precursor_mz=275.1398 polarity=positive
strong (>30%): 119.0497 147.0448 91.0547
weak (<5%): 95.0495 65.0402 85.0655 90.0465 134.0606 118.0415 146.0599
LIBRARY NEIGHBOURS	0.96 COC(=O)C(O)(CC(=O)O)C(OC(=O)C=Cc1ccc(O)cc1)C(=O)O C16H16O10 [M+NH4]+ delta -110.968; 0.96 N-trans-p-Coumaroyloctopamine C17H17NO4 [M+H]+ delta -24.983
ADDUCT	[M+H]+
CANDIDATE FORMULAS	C15H18N2O3 (+2.8 ppm), C9H20F2N2O5 (-5.5 ppm), C11H22F3O2P (+5.7 ppm); 19 CHNOPSFCl formulas within 10 ppm
FORMULA	C15H18N2O3
FRAGMENTS	147.0448 C9H7O2+, 119.0497 C8H7O+, 91.0547 C7H7+
DIAGNOSTIC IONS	91.0547 = benzyl/tropylium
GROUPS	amide, lactam, benzene ring
SMILES	CC1NC(=O)CCC1NC(=O)c1ccc2c(c1)COC2
INSTRUMENT	Bruker timsTOF Pro 2
COLLISION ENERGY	40 eV
CCS	171.2
